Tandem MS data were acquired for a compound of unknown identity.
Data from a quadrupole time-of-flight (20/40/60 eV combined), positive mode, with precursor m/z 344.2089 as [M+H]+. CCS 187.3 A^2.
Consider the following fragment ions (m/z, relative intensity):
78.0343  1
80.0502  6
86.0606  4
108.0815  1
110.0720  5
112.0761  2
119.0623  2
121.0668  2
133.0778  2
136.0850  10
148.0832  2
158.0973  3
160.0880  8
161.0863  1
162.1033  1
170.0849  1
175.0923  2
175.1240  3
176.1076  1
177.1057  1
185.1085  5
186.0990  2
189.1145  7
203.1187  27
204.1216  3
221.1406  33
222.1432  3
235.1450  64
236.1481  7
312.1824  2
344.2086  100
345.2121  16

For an [M+H]+ ion, the uncharged species has mass 344.2089 - 1.0073 = 343.2016 Da.
Against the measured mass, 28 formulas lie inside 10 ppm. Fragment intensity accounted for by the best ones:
C15H26FN5O3 -1.0 ppm, 62%
C9H27FN9O2P +2.0 ppm, 78%
C18H25N5O2 +2.3 ppm, 76%
Rather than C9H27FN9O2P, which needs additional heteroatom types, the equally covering C18H25N5O2 is selected (+2.3 ppm, RDBE 9).
With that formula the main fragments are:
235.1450 C13H19N2O2+, loss of C5H7N3
221.1406 C11H17N4O+, loss of C7H9NO
203.1187 C12H15N2O+, loss of C6H11N3O
189.1145 C10H13N4+, loss of C8H13NO2
160.0880 C9H10N3+, loss of C9H16N2O2
Rough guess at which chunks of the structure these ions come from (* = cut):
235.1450 *C1CC(OC)CN1Cc1noc2c1CCCC2
221.1406 *CN1CC(OC)CC1c1nc(C2CC2)n[nH]1
203.1187 *C1CC(*)N(Cc2noc3c2CCCC3)C1
189.1145 *CN1CC(*)CC1c1nc(C2CC2)n[nH]1
Structure: COC1CC(c2nc(C3CC3)n[nH]2)N(Cc2noc3c2CCCC3)C1 (C18H25N5O2).
